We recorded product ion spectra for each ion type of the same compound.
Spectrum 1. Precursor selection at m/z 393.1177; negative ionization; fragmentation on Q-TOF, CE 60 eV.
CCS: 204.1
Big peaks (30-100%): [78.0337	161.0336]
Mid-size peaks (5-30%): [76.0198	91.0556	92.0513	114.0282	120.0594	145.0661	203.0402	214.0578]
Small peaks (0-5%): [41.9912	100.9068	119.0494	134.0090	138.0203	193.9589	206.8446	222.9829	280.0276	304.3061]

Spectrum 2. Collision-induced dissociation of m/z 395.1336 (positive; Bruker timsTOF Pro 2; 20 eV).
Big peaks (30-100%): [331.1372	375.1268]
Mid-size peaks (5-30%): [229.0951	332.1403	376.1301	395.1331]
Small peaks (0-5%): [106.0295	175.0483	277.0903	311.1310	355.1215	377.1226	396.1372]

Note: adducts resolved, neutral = 394.1250 from 393.1177 as [M-H]-, 394.1263 from 395.1336 as [M+H]+.
FORMULA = C18H17F3N4O3
FRAGMENTS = from the [M+H]+ precursor, 375.1268 C18H17F2N4O3+, 229.0951 C11H12F3N2+, 175.0483 C7H6F3N2+
NAME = 5-({1-[5-(trifluoromethyl)pyridin-2-yl]piperidin-4-yl}carbamoyl)pyridine-2-carboxylic acid
SMILES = O=C(NC1CCN(c2ccc(C(F)(F)F)cn2)CC1)c1ccc(C(=O)O)nc1
